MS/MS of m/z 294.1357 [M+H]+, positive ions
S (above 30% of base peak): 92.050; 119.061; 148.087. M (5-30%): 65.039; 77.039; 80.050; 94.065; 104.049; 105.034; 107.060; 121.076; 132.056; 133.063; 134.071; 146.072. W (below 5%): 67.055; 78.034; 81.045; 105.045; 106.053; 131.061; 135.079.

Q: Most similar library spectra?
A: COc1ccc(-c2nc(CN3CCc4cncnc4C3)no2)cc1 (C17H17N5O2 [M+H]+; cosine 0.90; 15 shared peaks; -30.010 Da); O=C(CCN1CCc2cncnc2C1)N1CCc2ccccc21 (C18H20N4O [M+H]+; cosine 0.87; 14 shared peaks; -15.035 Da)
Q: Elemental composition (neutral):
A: C16H15N5O
Q: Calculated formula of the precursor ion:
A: C16H16N5O+
Q: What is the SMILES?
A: c1ccc(-c2nc(CN3CCc4cncnc4C3)no2)cc1
Q: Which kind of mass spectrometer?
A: Bruker timsTOF Pro 2
Q: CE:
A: 60 eV
Q: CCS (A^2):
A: 172.3
